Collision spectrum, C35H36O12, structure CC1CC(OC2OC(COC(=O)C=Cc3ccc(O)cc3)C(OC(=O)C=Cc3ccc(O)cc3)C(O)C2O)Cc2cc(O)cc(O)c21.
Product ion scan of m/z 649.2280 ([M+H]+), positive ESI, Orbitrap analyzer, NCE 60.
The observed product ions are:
65.0384:2 91.0540:20 119.0489:54 147.0439:100
